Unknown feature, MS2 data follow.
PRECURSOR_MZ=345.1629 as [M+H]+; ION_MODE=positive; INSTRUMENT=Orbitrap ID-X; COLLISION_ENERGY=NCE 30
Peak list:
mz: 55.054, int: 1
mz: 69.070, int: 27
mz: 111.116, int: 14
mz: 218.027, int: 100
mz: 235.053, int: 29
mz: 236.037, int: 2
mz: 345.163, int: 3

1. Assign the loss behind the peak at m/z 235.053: C8H14
2. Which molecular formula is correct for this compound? C19H24N2O2S
3. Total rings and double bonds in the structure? 9
4. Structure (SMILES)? CC1(C)CCCCC1NCc1csc(-c2cccc(C(=O)O)c2)n1
